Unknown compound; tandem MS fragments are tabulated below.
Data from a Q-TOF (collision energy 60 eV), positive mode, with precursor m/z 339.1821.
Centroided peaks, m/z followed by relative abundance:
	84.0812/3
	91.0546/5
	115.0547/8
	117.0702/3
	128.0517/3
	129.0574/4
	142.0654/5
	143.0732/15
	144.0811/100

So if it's [M+H]+, the molecule itself is 339.1821 - 1.0073 = 338.1748 Da.
38 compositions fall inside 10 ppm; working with C19H22N4O2 (+1.6 ppm; RDBE 11).
Explained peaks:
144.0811 C10H10N+, loss of C9H13N3O2
143.0732 C10H9N+, loss of C9H14N3O2
142.0654 C10H8N+, loss of C9H15N3O2
129.0574 C9H7N+, loss of C10H16N3O2
128.0517 C9H6N+, loss of C10H17N3O2
115.0547 C9H7+, loss of C10H16N4O2
Each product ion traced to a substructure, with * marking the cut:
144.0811 *Cc1c[nH]c2cccc(C)c12
143.0732 *Cc1c[nH]c2cccc(C)c12
142.0654 *Cc1c[nH]c2cccc(C)c12
129.0574 *c1c[nH]c2cccc(C)c12
The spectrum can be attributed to 1-[4-(3-methyl-1,2,4-oxadiazol-5-yl)piperidin-1-yl]-2-(4-methyl-1H-indol-3-yl)ethan-1-one, C19H22N4O2, c1(CC(=O)N2CCC(c3nc(C)no3)CC2)c[nH]c2cccc(C)c12.
